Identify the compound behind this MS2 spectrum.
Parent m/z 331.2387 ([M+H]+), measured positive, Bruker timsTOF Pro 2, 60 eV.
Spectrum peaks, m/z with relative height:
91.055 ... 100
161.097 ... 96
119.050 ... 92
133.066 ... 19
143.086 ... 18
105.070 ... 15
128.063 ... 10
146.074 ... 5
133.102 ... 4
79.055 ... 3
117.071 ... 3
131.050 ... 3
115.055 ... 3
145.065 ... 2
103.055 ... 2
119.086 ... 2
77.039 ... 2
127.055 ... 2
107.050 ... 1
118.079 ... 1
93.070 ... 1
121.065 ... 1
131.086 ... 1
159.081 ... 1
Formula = C20H30N2O2
Smiles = C(c1ccc2c(c1)CC(C)(C)O2)N1CCCC(NC(=O)CCC)C1
